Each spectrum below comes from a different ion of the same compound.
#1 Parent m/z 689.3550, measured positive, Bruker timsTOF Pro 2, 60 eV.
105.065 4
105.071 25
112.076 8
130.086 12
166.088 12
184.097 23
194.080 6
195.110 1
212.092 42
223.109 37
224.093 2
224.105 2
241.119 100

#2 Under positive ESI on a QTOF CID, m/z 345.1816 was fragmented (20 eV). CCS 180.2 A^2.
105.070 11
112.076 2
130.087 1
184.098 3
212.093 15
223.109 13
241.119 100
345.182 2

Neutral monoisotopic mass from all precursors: 344.1739 from 689.3550 as [2M+H]+, 344.1743 from 345.1816 as [M+H]+.
FORMULA	C19H24N2O4
FRAGMENTS	from the [M+H]+ precursor, 241.119 C11H17N2O4+, 223.109 C11H15N2O3+, 212.093 C10H14NO4+, 184.098 C9H14NO3+, 105.070 C8H9+
SMILES	CC(c1ccccc1)N1CC(C(=O)N2CCCC(C(=O)O)C2)CC1=O
NAME	1-[5-oxo-1-(1-phenylethyl)pyrrolidine-3-carbonyl]piperidine-3-carboxylic acid
